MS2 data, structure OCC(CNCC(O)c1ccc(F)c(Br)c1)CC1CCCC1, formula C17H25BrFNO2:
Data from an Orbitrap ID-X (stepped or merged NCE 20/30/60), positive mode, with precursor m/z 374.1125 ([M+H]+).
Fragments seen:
{"mz": [67.0540, 81.0697, 122.0524, 137.0634, 200.9711, 229.9978, 356.1018, 374.1123],
 "ab": [18, 43, 37, 22, 37, 100, 35, 67],
 "ann": ["C5H7+", "C6H9+", "C8H7F+", "C8H8FN+", "C8H7BrF+", "C9H10BrFN+", "C17H24BrFNO+", "C17H26BrFNO2+"]}
